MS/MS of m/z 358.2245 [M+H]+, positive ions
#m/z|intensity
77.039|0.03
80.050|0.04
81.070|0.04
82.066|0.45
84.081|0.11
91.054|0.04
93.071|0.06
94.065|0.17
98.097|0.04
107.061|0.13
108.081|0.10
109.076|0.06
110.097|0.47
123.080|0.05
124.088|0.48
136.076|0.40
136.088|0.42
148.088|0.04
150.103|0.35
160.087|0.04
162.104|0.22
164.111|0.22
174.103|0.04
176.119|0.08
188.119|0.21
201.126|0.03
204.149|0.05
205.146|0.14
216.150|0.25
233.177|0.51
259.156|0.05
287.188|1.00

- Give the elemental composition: C19H27N5O2
- Precursor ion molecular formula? C19H28N5O2+
- What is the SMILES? C1CC2CCC(CN1c1cc(C)nc(C)n1)N2C(=O)C1CN(C(C)=O)C1
- Instrument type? Bruker timsTOF Pro 2
- CE: 60 eV
- CCS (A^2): 174.1
